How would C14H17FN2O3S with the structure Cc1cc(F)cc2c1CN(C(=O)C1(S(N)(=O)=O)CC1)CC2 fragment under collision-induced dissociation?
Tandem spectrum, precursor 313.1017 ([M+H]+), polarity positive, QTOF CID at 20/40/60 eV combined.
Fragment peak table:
strong (>30%): 164.0873 166.1029 296.0753 313.1019
medium (5-30%): 137.0763 148.0069 162.0714 232.1129
